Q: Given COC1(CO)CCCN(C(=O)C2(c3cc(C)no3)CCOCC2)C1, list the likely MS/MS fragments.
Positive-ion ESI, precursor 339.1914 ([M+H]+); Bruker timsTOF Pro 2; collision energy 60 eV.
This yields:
strong (>30%): 82.0291 136.0762
medium (5-30%): 96.0815 108.0810 95.0495 79.0545 80.0496 77.0390 94.0654 93.0580 83.0493
weak (<5%): 81.0336 107.0497 138.0920 82.0657 84.0808
